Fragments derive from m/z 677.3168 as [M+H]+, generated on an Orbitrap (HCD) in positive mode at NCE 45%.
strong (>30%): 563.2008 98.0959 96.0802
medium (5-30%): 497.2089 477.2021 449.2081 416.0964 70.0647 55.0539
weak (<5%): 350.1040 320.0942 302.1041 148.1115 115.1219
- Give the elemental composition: C35H39F3N8O3
- Fragment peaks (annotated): 563.2008 C29H26F3N6O3+; 449.2081 C27H25N6O+; 416.0964 C19H13F3N5O3+; 148.1115 C10H14N+; 98.0959 C6H12N+; 96.0802 C6H10N+; 70.0647 C4H8N+; 55.0539 C4H7+
- Class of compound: Anilides
- Identify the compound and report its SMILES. CCc1cccc(CC)c1NC(=O)c1nn(C)c2c1CCc1cnc(Nc3ccc(C(=O)NC4CCN(C)CC4)cc3OC(F)(F)F)nc1-2
- Known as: NMS-P715
